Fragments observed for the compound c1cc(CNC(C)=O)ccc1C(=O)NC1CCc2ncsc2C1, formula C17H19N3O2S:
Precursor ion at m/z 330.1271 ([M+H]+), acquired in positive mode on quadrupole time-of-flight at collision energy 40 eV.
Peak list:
dominant, > 30 %: [134.0610 [C8H8NO+]	138.0381 [C7H8NS+]]
intermediate, 5–30 %: [106.0663 [C7H8N+]	111.0272 [C6H7S+]	136.0224 [C7H6NS+]	176.0714 [C10H10NO2+]]
minor, ≤ 5 %: [77.0399 [C6H5+]	137.0302 [C7H7NS+]]
Collision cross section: 170.9
